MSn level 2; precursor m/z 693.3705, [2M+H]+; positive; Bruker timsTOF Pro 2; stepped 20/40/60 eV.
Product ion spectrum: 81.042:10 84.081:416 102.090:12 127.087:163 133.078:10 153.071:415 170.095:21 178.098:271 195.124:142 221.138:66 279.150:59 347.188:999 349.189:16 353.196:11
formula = C18H23FN4O2
smiles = COc1cccc(F)c1C(C)NC(=O)N1CCCCC1c1cn[nH]c1
